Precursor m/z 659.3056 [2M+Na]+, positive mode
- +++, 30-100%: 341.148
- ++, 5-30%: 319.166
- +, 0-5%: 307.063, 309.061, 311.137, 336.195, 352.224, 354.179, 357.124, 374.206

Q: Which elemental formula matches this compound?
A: C17H22N2O4
Q: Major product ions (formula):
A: 341.148 C17H22N2NaO4+
Q: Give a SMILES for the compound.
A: COCC1CN(C(=O)COc2ccccc2C#N)CC(C)(C)O1
Q: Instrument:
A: Bruker timsTOF Pro 2
Q: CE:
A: 20 eV
Q: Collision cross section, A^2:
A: 254.7
